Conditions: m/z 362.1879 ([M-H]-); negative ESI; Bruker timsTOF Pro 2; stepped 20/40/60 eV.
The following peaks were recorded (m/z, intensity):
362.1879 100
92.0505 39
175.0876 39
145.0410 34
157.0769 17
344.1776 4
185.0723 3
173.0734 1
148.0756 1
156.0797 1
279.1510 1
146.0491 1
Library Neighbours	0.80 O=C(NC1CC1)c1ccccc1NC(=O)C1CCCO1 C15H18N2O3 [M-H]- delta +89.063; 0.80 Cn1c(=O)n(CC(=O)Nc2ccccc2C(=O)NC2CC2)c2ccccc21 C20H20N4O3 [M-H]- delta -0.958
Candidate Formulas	C22H25N3O2 (+1.4 ppm), C10H28F2N7O3P (-2.1 ppm), C11H28ClF2N7O2 (-2.6 ppm), C14H30ClN7S (-5.6 ppm), C20H24F3N3 (+8.1 ppm); 44 CHNOPSFCl formulas within 10 ppm
Formula	C22H25N3O2
Fragments	344.1776 C22H22N3O-, 175.0876 C10H11N2O-, 157.0769 C10H9N2-, 145.0410 C8H5N2O-, 92.0505 C6H6N-
Neutral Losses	H2O (water) to 344.1776
Rdbe	12
Smiles	O=C(NC1CC1)c1ccccc1NC(=O)CNc1cccc2c1CCCC2
